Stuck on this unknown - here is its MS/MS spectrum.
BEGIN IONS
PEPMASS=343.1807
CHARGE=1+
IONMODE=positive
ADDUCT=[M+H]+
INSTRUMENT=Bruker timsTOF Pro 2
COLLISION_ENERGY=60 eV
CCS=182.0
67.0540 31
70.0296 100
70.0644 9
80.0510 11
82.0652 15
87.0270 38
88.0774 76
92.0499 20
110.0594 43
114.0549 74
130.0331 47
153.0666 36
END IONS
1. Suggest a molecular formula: C15H26N4O3S
2. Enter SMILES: O=C(NC1CCN(C(=O)N2CCSCC2)CC1)N1CCOCC1
3. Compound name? N-[1-(thiomorpholine-4-carbonyl)piperidin-4-yl]morpholine-4-carboxamide
